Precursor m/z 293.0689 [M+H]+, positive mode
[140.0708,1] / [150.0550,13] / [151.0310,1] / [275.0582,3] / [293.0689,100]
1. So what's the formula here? C14H13ClN2O3
2. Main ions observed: 150.0550 C8H8NO2+
3. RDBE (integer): 9
4. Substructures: amide, phenol, benzene ring, pyridine, aryl chloride
5. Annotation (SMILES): c1(NC(=O)c2cc(CC)[nH]c(=O)c2)ccc(Cl)cc1O
6. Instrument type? Orbitrap ID-X
7. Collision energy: NCE 20%
